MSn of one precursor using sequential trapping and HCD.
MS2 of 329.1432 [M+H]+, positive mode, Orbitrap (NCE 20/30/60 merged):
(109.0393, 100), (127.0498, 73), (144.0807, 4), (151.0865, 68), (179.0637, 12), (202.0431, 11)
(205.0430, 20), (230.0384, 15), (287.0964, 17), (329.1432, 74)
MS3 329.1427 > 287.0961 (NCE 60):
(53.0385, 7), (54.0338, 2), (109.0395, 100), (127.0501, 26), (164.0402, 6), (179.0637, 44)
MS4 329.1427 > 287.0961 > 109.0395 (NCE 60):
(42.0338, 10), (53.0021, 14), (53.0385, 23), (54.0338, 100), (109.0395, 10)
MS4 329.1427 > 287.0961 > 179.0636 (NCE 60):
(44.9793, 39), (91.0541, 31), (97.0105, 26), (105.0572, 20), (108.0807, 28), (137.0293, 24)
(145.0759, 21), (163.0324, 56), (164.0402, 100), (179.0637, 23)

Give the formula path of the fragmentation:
C17H21N4OS+ -(C3H6)-> C14H15N4OS+ -(C9H10N2S)-> C5H5N2O+
C17H21N4OS+ -(C3H6)-> C14H15N4OS+ -(C5H4N2O)-> C9H11N2S+
{"formula": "C17H20N4OS", "smiles": "Cc1ccc(C)c2nc(NC(=O)c3cc(C)nn3C(C)C)sc12"}
